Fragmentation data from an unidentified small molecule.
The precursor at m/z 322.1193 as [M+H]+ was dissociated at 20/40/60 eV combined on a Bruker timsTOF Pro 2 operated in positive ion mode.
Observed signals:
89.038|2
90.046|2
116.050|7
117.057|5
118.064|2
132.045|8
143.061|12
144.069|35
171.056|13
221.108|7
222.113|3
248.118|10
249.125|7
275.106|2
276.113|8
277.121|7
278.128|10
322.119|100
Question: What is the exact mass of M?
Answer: 321.1113
Question: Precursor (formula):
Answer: C18H16N3O3+
Question: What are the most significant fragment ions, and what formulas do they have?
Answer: 278.128 C17H16N3O+; 248.118 C16H14N3+; 171.056 C10H7N2O+; 144.069 C9H8N2+; 143.061 C9H7N2+
Question: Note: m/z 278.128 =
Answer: C17H16N3O+
Question: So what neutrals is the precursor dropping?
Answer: CO2 (carbon dioxide) to 278.128
Question: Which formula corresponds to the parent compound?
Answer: C18H15N3O3
Question: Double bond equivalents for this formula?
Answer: 13
Question: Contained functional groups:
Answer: carboxylic acid; amide; benzene ring; imidazole
Question: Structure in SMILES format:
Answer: O=C(O)Cc1cccc(NC(=O)c2ccc(-n3ccnc3)cc2)c1
Question: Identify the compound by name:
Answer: 2-{3-[4-(1H-imidazol-1-yl)benzamido]phenyl}acetic acid
